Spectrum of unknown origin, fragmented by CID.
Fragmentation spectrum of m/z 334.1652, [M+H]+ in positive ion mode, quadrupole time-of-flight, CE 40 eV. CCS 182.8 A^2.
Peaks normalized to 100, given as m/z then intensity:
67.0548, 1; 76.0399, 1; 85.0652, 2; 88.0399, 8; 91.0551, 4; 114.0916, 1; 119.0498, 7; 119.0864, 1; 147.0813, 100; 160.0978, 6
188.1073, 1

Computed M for [M+H]+: 334.1652 - 1.0073 = 333.1579
Of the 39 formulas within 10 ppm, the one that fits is C18H23NO5 (+0.9 ppm, RDBE 8).
Breaking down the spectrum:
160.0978 C7H14NO3+, loss of C11H10O2
147.0813 C10H11O+, loss of C8H13NO4
119.0498 C8H7O+, loss of C10H17NO4
91.0551 C7H7+, loss of C11H17NO5; benzyl/tropylium
88.0399 C3H6NO2+, loss of C15H18O3
Fragment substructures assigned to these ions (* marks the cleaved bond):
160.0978 *N(CC(=O)O)C1CCOCC1
147.0813 *Cc1ccc2c(c1)CCCO2
Taken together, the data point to O=C(O)CN(C(=O)Cc1ccc2c(c1)CCCO2)C1CCOCC1 (C18H23NO5).
